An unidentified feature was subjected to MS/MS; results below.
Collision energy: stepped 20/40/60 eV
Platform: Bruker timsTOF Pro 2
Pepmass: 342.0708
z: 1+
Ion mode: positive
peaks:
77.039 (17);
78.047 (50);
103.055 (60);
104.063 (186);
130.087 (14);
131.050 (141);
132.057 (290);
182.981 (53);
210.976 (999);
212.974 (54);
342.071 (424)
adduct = [M+H]+
neutral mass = 341.0627
precursor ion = C15H21BrNO3+
fragments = 210.976 C9H8BrO+, 182.981 C8H8Br+, 132.057 C9H8O+, 131.050 C9H7O+, 104.063 C8H8+, 103.055 C8H7+, 78.047 C6H6+
formula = C15H20BrNO3
rdbe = 6
groups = alcohol, methoxy, tertiary amine, benzene ring, pyrrolidine, aryl bromide
smiles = COC1CC(CO)N(Cc2cc(Br)cc3c2OCC3)C1
name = [(2S,4S)-1-[(5-bromo-2,3-dihydro-1-benzofuran-7-yl)methyl]-4-methoxypyrrolidin-2-yl]methanol
